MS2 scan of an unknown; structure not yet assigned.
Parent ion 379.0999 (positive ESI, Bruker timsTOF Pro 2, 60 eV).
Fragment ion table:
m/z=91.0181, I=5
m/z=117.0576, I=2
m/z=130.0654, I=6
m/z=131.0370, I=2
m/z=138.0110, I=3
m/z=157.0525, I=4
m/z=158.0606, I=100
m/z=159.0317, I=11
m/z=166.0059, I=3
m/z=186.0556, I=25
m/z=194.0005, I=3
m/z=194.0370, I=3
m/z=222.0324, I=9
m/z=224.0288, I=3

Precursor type [M+H]+; M(neutral) = 379.0999 - 1.0073 = 378.0926 Da.
Within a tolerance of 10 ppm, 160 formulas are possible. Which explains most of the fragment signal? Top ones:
C10H10F4N10O2 +0.5 ppm, 100%
C10H19ClN10S2 +0.6 ppm, 100%
C17H19ClN4O2S +2.4 ppm, 100%
Fragment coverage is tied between C17H19ClN4O2S and C10H10F4N10O2; the assignment is C17H19ClN4O2S (+2.4 ppm, RDBE 10).
Here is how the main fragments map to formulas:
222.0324 C11H9ClNO2+, loss of C6H11N3S
186.0556 C11H8NO2+, loss of C6H12ClN3S
166.0059 C8H5ClNO+, loss of C9H15N3OS
158.0606 C10H8NO+, loss of C7H12ClN3OS
130.0654 C9H8N+, loss of C8H12ClN3O2S
Best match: CCCCc1nnc(NC(=O)c2ccc(Cl)c(N3CCCC3=O)c2)s1 [C17H19ClN4O2S]
